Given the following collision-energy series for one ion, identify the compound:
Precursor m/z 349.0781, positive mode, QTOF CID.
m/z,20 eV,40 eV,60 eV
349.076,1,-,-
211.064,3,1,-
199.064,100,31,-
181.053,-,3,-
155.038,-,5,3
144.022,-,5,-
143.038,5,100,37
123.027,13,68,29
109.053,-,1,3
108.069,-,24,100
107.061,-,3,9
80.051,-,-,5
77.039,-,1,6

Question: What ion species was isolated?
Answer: [M+H]+
Question: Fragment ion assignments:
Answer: 199.064 C9H12ClN2O+; 143.038 C6H8ClN2+; 123.027 C7H7S+
Question: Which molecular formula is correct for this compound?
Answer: C17H17ClN2O2S
Question: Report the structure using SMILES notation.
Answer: CCC(=O)Nc1ccc(Cl)c(NC(=O)CSc2ccccc2)c1
